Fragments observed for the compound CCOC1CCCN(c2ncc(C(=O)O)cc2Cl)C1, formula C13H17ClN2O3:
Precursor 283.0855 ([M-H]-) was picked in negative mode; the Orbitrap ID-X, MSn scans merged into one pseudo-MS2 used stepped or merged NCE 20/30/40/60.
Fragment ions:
above 30% of base peak: 283.085, 193.053
5-30%: 43.019, 239.095, 117.046, 157.077, 41.003
below 5%: 181.007, 45.034, 155.062, 80.050
